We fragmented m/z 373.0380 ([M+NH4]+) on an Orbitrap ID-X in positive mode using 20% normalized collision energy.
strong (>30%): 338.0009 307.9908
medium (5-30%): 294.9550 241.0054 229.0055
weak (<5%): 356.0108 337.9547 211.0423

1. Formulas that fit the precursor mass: C10H17Cl2F2NO2S2 (-1.1 ppm), C12H15Cl2NO5S (-1.8 ppm), C14H8F2NO6P (-4.4 ppm), C9H16Cl2FNO6S (-5.0 ppm), C11H4ClF6N5 (-5.0 ppm); 62 CHNOPSFCl formulas within 5 ppm
2. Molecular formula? C12H15Cl2NO5S
3. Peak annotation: 338.0009 C12H14Cl2NO4S+, 307.9908 C11H12Cl2NO3S+, 211.0423 C10H11O3S+
4. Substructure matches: amide, sulfone, alcohol, benzene ring
5. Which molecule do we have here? thiamphenicol
6. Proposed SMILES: CS(=O)(=O)c1ccc(C(O)C(CO)NC(=O)C(Cl)Cl)cc1
